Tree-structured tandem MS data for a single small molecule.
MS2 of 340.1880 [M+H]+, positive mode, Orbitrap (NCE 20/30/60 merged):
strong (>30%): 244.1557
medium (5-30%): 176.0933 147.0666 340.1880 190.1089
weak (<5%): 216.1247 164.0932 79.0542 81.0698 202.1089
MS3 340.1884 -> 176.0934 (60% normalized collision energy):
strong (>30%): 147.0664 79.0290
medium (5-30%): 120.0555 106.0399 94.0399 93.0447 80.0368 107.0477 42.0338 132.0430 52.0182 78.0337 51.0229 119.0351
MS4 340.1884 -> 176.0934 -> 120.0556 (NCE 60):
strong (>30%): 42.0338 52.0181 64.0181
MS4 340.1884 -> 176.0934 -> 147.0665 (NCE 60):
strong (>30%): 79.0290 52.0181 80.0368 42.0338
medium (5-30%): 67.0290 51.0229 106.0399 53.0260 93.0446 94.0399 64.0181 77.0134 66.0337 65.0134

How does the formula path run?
C17H22N7O+ -(C9H12N2O)-> C8H10N5+ -(C2H4N2)-> C6H6N3+
C17H22N7O+ -(C9H12N2O)-> C8H10N5+ -(CH3N)-> C7H7N4+
What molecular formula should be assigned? C17H21N7O. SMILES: Cc1nc(N2CCC(Cn3cnccc3=O)CC2)c2cnn(C)c2n1.
